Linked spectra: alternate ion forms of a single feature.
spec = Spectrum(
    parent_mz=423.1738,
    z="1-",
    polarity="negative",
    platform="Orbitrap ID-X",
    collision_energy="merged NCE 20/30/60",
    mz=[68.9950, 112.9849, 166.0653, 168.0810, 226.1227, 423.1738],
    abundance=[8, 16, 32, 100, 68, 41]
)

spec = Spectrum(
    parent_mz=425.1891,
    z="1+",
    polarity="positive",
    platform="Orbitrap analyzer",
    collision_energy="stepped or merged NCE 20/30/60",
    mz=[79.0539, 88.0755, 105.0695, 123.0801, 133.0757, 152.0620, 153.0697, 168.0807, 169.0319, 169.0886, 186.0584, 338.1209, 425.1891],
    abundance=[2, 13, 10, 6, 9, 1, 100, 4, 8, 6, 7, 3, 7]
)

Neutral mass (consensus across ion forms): 424.1811 from 423.1738 as [M-H]-, 424.1818 from 425.1891 as [M+H]+
{"formula": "C24H28N2O3S", "fragments": "from the [M+H]+ precursor, 186.0584 C8H12NO2S+; 169.0319 C8H9O2S+; 153.0697 C12H9+; 105.0695 C8H9+; 88.0755 C4H10NO+", "smiles": "Cc1ccc(S(=O)(=O)NCC(c2cccc3ccccc23)N2CCOCC2)cc1C"}
